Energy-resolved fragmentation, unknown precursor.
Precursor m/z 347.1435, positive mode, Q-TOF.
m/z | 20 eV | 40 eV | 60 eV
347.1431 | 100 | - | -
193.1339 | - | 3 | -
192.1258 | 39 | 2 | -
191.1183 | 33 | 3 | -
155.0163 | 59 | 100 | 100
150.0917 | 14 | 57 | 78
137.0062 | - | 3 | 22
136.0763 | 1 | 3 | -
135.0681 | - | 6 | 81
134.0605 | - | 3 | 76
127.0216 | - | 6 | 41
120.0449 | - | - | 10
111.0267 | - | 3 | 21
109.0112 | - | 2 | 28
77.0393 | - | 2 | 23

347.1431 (C18H23N2O3S+) dominates at low energy and 155.0163 (C7H7O2S+) at high energy.
Ion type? [M+H]+. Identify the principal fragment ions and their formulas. 192.1258 C11H16N2O+; 191.1183 C11H15N2O+; 155.0163 C7H7O2S+; 150.0917 C9H12NO+; 137.0062 C7H5OS+; 135.0681 C8H9NO+; 134.0605 C8H8NO+; 127.0216 C6H7OS+. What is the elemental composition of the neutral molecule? C18H22N2O3S. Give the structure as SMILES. COc1ccccc1N1CCN(Cc2cc(C(=O)O)sc2C)CC1.
